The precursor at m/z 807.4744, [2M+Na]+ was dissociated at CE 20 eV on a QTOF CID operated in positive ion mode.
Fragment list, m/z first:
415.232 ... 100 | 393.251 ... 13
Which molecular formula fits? C20H32N4O4
